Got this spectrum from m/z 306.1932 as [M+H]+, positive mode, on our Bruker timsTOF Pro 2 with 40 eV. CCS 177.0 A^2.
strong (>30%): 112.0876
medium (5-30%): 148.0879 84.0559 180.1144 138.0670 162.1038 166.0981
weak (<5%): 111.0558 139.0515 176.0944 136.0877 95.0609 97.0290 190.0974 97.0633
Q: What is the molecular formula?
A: C15H23N5O2
Q: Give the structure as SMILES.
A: CCc1cc(NC(=O)CCCc2nc(C(C)(C)C)no2)[nH]n1
Q: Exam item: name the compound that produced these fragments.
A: 4-(3-tert-butyl-1,2,4-oxadiazol-5-yl)-N-(3-ethyl-1H-pyrazol-5-yl)butanamide
